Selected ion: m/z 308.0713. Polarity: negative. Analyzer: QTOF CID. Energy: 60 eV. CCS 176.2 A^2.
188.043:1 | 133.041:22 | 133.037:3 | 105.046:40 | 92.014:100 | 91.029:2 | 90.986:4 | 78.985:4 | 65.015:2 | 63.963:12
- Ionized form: [M-H]-
- Formula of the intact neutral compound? C13H15N3O4S
- Composition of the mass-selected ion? C13H14N3O4S-
- Formula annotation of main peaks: 133.041 C7H5N2O-; 105.046 C6H5N2-; 90.986 C2H3O2S-; 78.985 CH3O2S-; 63.963 O2S-
- Detected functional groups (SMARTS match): amide, sulfone, furan, pyrazole
- Report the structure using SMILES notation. O=C(NCC1CCS(=O)(=O)C1)c1cc(-c2ccco2)[nH]n1
